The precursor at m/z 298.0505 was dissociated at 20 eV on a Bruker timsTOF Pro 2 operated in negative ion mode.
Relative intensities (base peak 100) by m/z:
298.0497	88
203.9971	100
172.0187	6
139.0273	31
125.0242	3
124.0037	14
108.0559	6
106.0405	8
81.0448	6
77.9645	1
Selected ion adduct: [M-H]-. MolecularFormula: C11H13N3O5S. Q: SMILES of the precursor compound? COC(=O)c1ccc(S(=O)(=O)NCc2c[nH]nc2C)o1. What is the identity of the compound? methyl 5-{[(3-methyl-1H-pyrazol-4-yl)methyl]sulfamoyl}furan-2-carboxylate.
